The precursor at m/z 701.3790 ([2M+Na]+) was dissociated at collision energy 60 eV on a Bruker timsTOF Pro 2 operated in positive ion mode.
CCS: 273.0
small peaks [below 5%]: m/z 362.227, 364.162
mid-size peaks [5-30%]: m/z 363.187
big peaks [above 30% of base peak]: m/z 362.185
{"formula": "C20H25N3O2"}
